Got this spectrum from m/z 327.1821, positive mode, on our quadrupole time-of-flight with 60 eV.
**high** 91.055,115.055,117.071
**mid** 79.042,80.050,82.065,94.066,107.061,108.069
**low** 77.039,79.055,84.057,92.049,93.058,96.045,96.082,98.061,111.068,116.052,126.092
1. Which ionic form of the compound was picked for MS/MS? [M+H]+
2. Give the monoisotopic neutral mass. 326.1743
3. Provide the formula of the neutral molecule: C18H22N4O2
4. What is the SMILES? C1c2ccccc2CC1C(=O)N1CC(OC)C(c2cn(C)nn2)C1
